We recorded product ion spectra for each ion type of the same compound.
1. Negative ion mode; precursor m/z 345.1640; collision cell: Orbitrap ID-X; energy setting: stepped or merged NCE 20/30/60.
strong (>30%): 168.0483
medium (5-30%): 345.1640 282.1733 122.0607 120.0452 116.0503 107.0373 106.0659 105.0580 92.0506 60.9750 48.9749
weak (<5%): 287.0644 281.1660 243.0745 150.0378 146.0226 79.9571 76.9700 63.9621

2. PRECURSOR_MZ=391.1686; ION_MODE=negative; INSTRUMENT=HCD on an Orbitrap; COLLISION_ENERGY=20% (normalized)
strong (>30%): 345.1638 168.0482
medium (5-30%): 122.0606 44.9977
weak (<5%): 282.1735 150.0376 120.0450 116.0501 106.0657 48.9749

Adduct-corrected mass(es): 346.1713 from 345.1640 as [M-H]-; 346.1704 from 391.1686 as [M+HCOO]-.
{"formula": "C19H26N2O2S", "fragments": "from the [M+HCOO]- precursor, 345.1638 C19H25N2O2S-, 168.0482 C8H10NOS-, 122.0606 C7H8NO-, 106.0657 C7H8N-, 48.9749 HOS-", "smiles": "C[S+]([O-])Cc1ccccc1NC(=O)NC1CC2CC1C1CCCC21"}
